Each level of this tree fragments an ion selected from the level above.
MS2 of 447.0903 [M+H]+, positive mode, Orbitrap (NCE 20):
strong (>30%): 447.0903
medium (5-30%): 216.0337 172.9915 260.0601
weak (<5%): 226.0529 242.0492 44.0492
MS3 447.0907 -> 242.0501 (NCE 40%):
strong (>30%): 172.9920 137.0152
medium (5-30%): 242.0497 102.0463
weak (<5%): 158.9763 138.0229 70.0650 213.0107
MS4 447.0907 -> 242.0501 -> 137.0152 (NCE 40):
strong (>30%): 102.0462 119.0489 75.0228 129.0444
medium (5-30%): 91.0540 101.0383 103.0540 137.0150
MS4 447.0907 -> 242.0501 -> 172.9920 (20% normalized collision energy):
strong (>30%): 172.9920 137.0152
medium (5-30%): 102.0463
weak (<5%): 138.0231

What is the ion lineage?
C19H25Cl2N2O4S+ -(C7H11NO4S)-> C12H14Cl2N+ -(C4H8ClN)-> C8H6Cl+
C19H25Cl2N2O4S+ -(C7H11NO4S)-> C12H14Cl2N+ -(C4H7N)-> C8H7Cl2+
Which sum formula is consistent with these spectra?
C19H24Cl2N2O4S
What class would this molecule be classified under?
Sulfanilides
Identified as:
N-(4-{3-[2-(3,4-Dichlorophenyl)ethyl](methyl)amino]-2-hydroxypropoxy}phenyl)methanesulfonamide
Suggested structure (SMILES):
CN(CCc1ccc(Cl)c(Cl)c1)CC(O)COc1ccc(NS(C)(=O)=O)cc1
